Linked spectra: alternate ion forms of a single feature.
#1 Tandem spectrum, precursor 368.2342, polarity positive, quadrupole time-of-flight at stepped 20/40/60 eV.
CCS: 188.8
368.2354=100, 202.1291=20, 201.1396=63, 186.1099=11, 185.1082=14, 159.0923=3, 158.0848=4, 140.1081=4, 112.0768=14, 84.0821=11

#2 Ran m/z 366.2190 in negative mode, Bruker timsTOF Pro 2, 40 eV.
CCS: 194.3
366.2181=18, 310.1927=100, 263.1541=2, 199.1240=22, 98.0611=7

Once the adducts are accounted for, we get 367.2269 from 368.2342 as [M+H]+, 367.2263 from 366.2190 as [M-H]-.
{"formula": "C22H29N3O2", "fragments": "from the [M+H]+ precursor, 201.1396 C13H17N2+, 185.1082 C12H13N2+, 158.0848 C10H10N2+, 112.0768 C6H10NO+, 84.0821 C5H10N+", "smiles": "CCC(=O)N1CCCC(C(=O)Nc2c(C(C)C)c(C)nc3ccccc23)C1"}
